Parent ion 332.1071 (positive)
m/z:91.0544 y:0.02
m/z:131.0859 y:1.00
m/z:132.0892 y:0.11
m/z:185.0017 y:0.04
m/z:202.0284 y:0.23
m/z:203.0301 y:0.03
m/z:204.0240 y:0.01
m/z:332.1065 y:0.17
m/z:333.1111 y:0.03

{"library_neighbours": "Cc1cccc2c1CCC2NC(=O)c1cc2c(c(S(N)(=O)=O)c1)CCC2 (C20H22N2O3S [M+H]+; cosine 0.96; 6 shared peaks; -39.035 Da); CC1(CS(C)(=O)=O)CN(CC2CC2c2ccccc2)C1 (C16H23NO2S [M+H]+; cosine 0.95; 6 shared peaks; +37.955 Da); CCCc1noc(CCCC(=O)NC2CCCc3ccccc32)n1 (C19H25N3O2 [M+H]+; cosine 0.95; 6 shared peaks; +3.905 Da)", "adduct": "[M+H]+", "formula": "C16H17N3O3S", "precursor_ion": "C16H18N3O3S+", "smiles": "NS(=O)(=O)c1ccc(C(=O)NC2CCc3ccccc3C2)nc1", "instrument": "Bruker timsTOF Pro 2", "collision_energy": "20 eV", "ccs": "182.8"}
